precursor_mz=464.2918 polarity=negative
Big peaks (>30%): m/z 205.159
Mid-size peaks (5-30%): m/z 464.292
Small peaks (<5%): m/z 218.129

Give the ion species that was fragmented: [M-H]-
What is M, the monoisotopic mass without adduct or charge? 465.2991
Possible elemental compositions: C28H39N3O3 (-0.1 ppm), C19H41FN7O3P (-0.4 ppm), C16H39F4N9S (+1.2 ppm), C23H40ClN7O (+1.7 ppm), C21H44FN5OS2 (+4.2 ppm); 30 CHNOPSFCl formulas within 5 ppm
What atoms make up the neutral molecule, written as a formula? C28H39N3O3
How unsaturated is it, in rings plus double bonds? 11
Chemical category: Carbonyl compounds
Tentative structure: Cc1cc2nc(NCCCO)n(CC(=O)c3cc(C(C)(C)C)c(O)c(C(C)(C)C)c3)c2cc1C
MS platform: Orbitrap ID-X
Which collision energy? NCE 45
